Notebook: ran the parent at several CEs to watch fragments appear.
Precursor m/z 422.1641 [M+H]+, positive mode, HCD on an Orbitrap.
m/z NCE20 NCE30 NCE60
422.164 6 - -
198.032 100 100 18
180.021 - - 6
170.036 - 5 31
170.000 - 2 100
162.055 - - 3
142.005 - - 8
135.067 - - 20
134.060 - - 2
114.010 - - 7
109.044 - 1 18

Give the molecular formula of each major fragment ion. 198.032 C9H9ClNO2+; 109.044 C7H6F+
MolecularFormula: C21H25ClFN3O3
Likely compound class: Benzenoids > Phenol ethers > Aminophenyl ethers
Suggested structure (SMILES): CCOc1cc(N)c(Cl)cc1C(=O)NCC1CN(Cc2ccc(F)cc2)CCO1
Molecule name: Mosapride
